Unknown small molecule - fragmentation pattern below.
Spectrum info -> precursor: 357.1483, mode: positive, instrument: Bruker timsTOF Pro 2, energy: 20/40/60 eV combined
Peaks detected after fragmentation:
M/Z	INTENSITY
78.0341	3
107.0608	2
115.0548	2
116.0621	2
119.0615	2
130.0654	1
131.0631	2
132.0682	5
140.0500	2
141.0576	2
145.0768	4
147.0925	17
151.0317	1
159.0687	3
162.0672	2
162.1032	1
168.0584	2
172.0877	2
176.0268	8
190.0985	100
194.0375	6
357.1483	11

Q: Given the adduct [M+H]+, what is the neutral mass? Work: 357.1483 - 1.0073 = 356.1410 Da.
79 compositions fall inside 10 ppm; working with C19H21ClN4O (+1.8 ppm; RDBE 11).
Main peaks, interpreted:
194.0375 C10H9ClNO+, loss of C9H13N3
176.0268 C10H7ClN+, loss of C9H15N3O
147.0925 C9H11N2+, loss of C10H11ClN2O
145.0768 C9H9N2+, loss of C10H13ClN2O
132.0682 C8H8N2+, loss of C11H14ClN2O
Fragmentation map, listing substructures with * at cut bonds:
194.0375 *C(=O)N1CCc2ccc(Cl)cc2C1
147.0925 *C1CCN(c2ccccn2)C1
145.0768 *C1CCN(c2ccccn2)C1
132.0682 *CCN(C*)c1ccccn1
Compound: O=C(NC1CCN(c2ccccn2)C1)N1CCc2ccc(Cl)cc2C1; Formula: C19H21ClN4O
